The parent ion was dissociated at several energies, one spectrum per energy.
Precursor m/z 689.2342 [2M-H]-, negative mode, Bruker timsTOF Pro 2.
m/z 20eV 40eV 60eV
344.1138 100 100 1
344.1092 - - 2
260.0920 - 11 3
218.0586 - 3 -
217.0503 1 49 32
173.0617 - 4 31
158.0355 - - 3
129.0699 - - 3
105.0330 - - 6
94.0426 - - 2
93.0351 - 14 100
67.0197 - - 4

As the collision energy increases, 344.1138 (C18H18NO6-) gives way to 93.0351 (C6H5O-) as the dominant ion.
Major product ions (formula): 344.1138 C18H18NO6-, 260.0920 C14H14NO4-, 217.0503 C12H9O4-, 173.0617 C11H9O2-, 93.0351 C6H5O-
Anyone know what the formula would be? C18H19NO6
Translate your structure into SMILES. O=C(O)CC1CN(C(=O)c2occc2COc2ccccc2)CCO1
What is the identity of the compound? 2-{4-[3-(phenoxymethyl)furan-2-carbonyl]morpholin-2-yl}acetic acid
